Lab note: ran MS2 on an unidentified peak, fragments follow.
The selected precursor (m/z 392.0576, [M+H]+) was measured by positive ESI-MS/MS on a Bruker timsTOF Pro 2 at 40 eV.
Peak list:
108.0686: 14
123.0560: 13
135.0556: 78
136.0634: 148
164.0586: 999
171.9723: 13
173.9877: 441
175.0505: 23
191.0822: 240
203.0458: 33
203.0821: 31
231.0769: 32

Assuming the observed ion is [M+H]+, M is 392.0576 - 1.0073 = 391.0503 Da.
Of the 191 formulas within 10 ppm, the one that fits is C18H15Cl2N3O3 (+3.3 ppm, RDBE 12).
Working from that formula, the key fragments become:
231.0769 C12H11N2O3+, loss of C6H5Cl2N
203.0458 C10H7N2O3+, loss of C8H9Cl2N
191.0822 C10H11N2O2+, loss of C8H5Cl2NO
173.9877 C7H6Cl2N+, loss of C11H10N2O3
135.0556 C7H7N2O+, loss of C11H9Cl2NO2
Fragment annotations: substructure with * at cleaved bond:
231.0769 *CCC(Nc1ccc2c(c1)OCC(=O)N2)C(*)=O
203.0458 *C(=O)C(*)Nc1ccc2c(c1)OCC(=O)N2
191.0822 *CC(*)Nc1ccc2c(c1)OCC(=O)N2
173.9877 *CN(*)c1ccc(Cl)cc1Cl
The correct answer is 7-{[1-(2,4-dichlorophenyl)-2-oxopyrrolidin-3-yl]amino}-3,4-dihydro-2H-1,4-benzoxazin-3-one, C18H15Cl2N3O3, SMILES O=C1COc2cc(NC3CCN(c4ccc(Cl)cc4Cl)C3=O)ccc2N1.
